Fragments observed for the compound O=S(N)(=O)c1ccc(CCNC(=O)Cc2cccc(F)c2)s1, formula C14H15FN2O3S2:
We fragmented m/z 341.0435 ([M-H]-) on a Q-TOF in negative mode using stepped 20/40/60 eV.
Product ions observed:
[61.971,3]
[77.966,50]
[78.974,6]
[79.982,45]
[94.996,7]
[109.046,17]
[152.052,3]
[175.985,66]
[187.985,31]
[230.991,67]
[260.055,16]
[341.045,100]
Ion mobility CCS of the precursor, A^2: 171.9
